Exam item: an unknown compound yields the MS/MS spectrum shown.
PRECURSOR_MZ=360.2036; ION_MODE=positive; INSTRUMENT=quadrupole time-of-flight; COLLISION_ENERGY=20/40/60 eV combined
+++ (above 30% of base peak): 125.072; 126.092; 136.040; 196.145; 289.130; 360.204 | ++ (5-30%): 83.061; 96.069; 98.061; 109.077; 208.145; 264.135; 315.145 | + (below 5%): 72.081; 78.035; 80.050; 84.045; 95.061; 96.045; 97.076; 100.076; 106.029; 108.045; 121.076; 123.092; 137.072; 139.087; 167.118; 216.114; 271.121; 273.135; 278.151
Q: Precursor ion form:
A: [M+H]+
Q: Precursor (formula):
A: C18H26N5O3+
Q: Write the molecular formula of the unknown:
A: C18H25N5O3
Q: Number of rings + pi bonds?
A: 9
Q: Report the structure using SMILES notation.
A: CCN1CCOC(CNC(=O)c2cccnc2OC)C1c1cncn1C
